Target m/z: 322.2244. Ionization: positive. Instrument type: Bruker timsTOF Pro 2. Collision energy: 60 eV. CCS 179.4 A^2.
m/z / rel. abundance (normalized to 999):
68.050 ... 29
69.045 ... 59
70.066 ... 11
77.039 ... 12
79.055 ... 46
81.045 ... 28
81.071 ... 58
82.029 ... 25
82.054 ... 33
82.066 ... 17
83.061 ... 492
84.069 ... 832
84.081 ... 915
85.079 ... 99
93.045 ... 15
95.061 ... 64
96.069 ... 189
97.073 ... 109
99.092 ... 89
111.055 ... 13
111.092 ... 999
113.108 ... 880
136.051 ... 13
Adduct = [M+H]+
Formula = C16H27N5O2
Smiles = CCN1CCN(C(=O)NCC2CCCCO2)CC1c1ncc[nH]1
